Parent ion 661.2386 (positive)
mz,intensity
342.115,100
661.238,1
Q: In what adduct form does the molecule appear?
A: [2M+Na]+
Q: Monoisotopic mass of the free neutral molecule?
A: 319.1242
Q: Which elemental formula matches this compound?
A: C17H21NO3S
Q: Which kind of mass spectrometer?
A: Bruker timsTOF Pro 2
Q: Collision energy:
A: stepped 20/40/60 eV
Q: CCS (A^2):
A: 235.8
